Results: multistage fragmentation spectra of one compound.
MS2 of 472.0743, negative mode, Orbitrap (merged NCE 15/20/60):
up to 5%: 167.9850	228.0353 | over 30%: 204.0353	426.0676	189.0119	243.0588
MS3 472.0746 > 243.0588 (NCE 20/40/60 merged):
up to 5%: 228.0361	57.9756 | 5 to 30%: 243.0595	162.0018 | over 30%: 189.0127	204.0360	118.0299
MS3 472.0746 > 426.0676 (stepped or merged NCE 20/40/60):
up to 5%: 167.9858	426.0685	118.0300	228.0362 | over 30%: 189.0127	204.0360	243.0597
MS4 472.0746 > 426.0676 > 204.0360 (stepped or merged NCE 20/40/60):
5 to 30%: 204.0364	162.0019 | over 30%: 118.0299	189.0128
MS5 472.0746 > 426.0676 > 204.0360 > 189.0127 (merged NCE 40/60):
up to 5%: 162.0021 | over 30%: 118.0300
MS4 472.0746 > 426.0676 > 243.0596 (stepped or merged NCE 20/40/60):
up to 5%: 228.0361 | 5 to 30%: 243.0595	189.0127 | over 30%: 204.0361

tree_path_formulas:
C22H19ClN3O5S- -(CH2O2)-> C21H17ClN3O3S- -(C8H6ClNO2)-> C13H11N2OS-
ADDUCT: [M+HCOO]-
FORMULA: C21H18ClN3O3S
SMILES: c1cc(OC)ccc1-c1cn2c(CC(=O)Nc3ccc(OC)c(Cl)c3)csc2n1
NAME: N-(3-chloro-4-methoxyphenyl)-2-[6-(4-methoxyphenyl)imidazo[2,1-b][1,3]thiazol-3-yl]acetamide
